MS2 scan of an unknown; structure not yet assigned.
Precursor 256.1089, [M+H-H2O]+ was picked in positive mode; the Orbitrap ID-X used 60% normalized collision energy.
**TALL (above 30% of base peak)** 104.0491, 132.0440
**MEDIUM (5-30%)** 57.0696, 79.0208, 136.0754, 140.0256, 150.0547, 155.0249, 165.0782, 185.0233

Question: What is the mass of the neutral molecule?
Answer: 273.1132
Question: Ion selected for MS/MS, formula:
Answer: C13H19ClNO2+
Question: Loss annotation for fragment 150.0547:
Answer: C5H11Cl
Question: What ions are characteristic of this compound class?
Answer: 57.0696 = butyl cation
Question: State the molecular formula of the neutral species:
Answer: C13H20ClNO3
Question: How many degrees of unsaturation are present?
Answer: 4
Question: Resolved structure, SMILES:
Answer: COc1c(O)ccc(C(O)CNC(C)(C)C)c1Cl
Question: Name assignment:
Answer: 4-(2-(tert-butylamino)-1-hydroxyethyl)-3-chloro-2-methoxyphenol
